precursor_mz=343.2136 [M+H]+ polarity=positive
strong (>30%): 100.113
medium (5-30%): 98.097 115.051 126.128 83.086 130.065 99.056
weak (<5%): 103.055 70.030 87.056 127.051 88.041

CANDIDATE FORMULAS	C19H26N4O2 (+2.2 ppm), C9H24F2N10O2 (+3.4 ppm), C13H31ClN4O4 (+8.6 ppm); 33 CHNOPSFCl formulas within 10 ppm
FORMULA	C19H26N4O2
PRECURSOR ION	C19H27N4O2+
SMILES	CC(NC(=O)NCCc1cccc(C#N)c1)C(=O)N1CCCCC1C
INSTRUMENT	Bruker timsTOF Pro 2
COLLISION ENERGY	60 eV
CCS	178.6
